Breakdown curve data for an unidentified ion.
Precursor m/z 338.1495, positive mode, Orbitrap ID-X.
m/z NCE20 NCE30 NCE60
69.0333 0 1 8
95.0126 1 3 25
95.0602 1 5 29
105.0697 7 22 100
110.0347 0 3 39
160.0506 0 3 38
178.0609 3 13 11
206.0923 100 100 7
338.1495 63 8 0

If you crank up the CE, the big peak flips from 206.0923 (C10H12N3O2+) to 105.0697 (C8H9+).
Question: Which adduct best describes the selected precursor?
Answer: [M+H]+
Question: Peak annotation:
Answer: 206.0923 C10H12N3O2+; 178.0609 C8H8N3O2+; 160.0506 C8H6N3O+; 105.0697 C8H9+; 95.0602 C5H7N2+
Question: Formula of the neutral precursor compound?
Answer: C19H19N3O3
Question: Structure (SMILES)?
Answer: Cc1ccccc1CC(=O)N1CCC(c2noc(-c3ccco3)n2)C1
